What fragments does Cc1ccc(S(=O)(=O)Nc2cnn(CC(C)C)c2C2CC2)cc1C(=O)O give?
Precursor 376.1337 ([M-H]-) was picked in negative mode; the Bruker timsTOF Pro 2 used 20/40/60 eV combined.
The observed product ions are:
{332.144 <100> / 376.134 <80> / 155.017 <60> / 178.135 <19> / 242.096 <11> / 154.009 <10> / 91.055 <5> / 121.064 <4> / 276.080 <3> / 275.072 <3> / 122.072 <2>}
